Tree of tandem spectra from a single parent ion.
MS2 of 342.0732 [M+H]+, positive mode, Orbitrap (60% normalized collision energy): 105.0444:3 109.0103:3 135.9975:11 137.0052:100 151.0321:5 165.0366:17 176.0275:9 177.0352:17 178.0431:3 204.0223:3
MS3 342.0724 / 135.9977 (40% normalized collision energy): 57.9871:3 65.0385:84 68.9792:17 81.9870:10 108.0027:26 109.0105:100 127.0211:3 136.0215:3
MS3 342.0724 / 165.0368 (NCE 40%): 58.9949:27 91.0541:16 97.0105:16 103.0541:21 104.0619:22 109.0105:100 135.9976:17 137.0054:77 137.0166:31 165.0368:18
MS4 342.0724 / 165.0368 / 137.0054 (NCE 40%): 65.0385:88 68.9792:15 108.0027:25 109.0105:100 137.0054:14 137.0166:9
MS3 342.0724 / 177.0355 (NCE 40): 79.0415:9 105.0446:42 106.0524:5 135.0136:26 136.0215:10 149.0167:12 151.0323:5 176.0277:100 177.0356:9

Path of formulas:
C17H16N3OS2+, minus C10H12N3S gives C7H4OS+
C17H16N3OS2+, minus C8H7N3S gives C9H9OS+, minus C2H4 gives C7H5OS+
C17H16N3OS2+, minus C9H9OS gives C8H7N3S+
formula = C17H15N3OS2
smiles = CCSc1ccc(C(=O)Nc2nc(-c3cccnc3)cs2)cc1
name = 4-(ethylthio)-N-(4-(pyridin-3-yl)thiazol-2-yl)benzamide
